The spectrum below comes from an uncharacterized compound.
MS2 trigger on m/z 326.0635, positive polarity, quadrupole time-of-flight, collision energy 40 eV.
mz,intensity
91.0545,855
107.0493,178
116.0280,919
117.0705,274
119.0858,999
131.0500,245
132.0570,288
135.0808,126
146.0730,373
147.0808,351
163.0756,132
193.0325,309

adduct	[M+H]+
neutral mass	325.0555
fragments	119.0858 C9H11+; 116.0280 C3H6N3S+; 91.0545 C7H7+
diagnostic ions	91.0545 = benzyl/tropylium
formula	C13H15N3O3S2
rdbe	8
smiles	Cc1nnc(NS(=O)(=O)c2cccc3c2OC(C)(C)C3)s1
